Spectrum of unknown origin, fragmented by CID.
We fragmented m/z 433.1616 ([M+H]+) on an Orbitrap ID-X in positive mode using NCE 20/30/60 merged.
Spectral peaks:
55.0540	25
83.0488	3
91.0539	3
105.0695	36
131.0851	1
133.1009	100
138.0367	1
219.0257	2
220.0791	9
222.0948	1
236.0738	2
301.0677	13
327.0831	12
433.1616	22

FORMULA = C22H28N2O3S2
NAME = 5-CYCLOBUTANECARBONYL-N-[1-(4-ETHYLPHENYL)ETHYL]-4H,5H,6H,7H-THIENO[3,2-C]PYRIDINE-2-SULFONAMIDE
SMILES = CCc1ccc(C(C)NS(=O)(=O)c2cc3c(s2)CCN(C(=O)C2CCC2)C3)cc1
